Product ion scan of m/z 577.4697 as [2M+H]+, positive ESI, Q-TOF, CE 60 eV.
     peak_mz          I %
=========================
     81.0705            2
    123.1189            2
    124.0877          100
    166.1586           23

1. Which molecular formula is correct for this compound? C17H28N4
2. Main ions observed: 166.1586 C11H20N+; 124.0877 C6H10N3+
3. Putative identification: [(2,6-dimethylcyclohex-2-en-1-yl)methyl](1-{5H,6H,7H,8H-[1,2,4]triazolo[4,3-a]pyridin-3-yl}ethyl)amine
4. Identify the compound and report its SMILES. CC1=CCCC(C)C1CNC(C)c1nnc2n1CCCC2
